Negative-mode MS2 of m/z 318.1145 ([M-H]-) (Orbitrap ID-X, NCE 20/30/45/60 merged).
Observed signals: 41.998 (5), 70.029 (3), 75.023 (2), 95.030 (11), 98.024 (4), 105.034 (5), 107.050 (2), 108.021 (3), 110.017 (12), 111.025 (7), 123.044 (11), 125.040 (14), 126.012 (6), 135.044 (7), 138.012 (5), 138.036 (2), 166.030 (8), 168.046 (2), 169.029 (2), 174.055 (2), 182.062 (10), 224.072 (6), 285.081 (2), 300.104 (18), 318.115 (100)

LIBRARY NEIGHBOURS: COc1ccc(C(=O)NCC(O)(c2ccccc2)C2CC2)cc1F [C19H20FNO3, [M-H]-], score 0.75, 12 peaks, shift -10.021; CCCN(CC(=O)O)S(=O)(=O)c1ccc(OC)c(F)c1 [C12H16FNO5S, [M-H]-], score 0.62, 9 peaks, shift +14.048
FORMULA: C17H18FNO4
FRAGMENTS: 300.104 C17H15FNO3-, 135.044 C8H7O2-, 123.044 C7H7O2-, 95.030 C6H4F-, 41.998 CNO-
DIAGNOSTIC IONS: 41.998 = cyanate
SMILES: COc1ccc(C(=O)NCC2(O)CCCc3occc32)cc1F
